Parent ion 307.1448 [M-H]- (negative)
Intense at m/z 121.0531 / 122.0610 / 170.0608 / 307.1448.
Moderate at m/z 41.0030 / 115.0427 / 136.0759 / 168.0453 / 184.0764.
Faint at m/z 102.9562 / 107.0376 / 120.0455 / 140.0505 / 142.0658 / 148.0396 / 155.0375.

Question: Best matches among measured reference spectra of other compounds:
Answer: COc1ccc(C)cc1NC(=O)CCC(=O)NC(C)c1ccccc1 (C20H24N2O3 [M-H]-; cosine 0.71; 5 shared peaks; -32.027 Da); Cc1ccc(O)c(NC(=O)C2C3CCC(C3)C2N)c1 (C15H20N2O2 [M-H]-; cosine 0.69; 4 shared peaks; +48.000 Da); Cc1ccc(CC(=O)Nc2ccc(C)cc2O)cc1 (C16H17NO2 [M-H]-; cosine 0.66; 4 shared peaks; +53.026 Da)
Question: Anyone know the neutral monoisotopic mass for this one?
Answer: 308.1525
Question: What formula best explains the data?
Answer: C19H20N2O2
Question: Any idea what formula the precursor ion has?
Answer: C19H19N2O2-
Question: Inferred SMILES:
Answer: c12cc[nH]c1cccc2CCC(=O)Nc1cc(C)ccc1OC
Question: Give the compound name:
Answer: 3-(1H-INDOL-4-YL)-N-(2-METHOXY-5-METHYLPHENYL)PROPANAMIDE
Question: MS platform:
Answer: Orbitrap ID-X, MSn scans merged into one pseudo-MS2
Question: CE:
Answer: merged NCE 20/40/45/60
